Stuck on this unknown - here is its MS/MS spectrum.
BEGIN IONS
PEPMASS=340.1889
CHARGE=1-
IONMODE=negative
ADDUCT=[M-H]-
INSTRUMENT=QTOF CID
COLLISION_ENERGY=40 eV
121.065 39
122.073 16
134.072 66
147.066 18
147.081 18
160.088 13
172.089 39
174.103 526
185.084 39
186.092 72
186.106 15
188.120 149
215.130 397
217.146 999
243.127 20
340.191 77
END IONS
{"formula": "C17H23N7O", "smiles": "CCn1nncc1C(=O)N1CC(c2nc(C3CC3)n[nH]2)C(C2CC2)C1"}
